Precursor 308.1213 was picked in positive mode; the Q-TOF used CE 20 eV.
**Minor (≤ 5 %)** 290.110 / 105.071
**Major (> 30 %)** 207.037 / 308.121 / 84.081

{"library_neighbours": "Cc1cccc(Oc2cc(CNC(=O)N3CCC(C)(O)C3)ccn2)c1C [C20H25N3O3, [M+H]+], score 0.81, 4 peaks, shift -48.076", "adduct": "[M+H]+", "neutral_mass": "307.1132", "candidate_formulas": "C17H19ClFNO (+0.3 ppm), C10H21N5O2S2 (+1.2 ppm), C15H15F2N3O2 (+2.6 ppm), C9H17F4N3O4 (-4.9 ppm), C7H20ClF2N7S (-5.6 ppm); 36 CHNOPSFCl formulas within 10 ppm", "formula": "C15H15F2N3O2", "fragments": "290.110 C15H14F2N3O+; 207.037 C10H5F2N2O+; 84.081 C5H10N+", "smiles": "O=C(c1cnn(-c2ccc(F)cc2F)c1)N1CCCC1CO"}
